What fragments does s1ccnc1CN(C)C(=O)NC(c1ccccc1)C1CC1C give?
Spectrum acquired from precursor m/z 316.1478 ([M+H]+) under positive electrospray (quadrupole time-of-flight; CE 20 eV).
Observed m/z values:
> 30 %: 145.1018 | 5–30 %: 117.0703; 129.0488; 316.1474
Collision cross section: 171.8
